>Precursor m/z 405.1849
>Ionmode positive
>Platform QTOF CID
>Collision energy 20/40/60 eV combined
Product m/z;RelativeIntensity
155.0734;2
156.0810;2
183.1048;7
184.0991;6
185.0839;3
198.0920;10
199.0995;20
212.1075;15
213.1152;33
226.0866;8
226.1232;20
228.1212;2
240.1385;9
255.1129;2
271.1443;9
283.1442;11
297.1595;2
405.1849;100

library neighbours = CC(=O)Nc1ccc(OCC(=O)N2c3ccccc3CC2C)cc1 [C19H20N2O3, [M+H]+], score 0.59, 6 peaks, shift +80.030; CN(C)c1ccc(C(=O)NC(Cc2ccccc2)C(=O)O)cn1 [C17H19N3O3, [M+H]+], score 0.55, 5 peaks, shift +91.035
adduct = [M+H]+
neutral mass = 404.1770
formula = C21H28N2O4S
precursor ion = C21H29N2O4S+
fragments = 283.1442 C17H19N2O2+; 271.1443 C16H19N2O2+; 226.0866 C14H12NO2+; 198.0920 C13H12NO+
smiles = CCN(C(=O)c1cc(C2CC2)nc2ccc(OC)cc12)C(C)CS(=O)(=O)CC
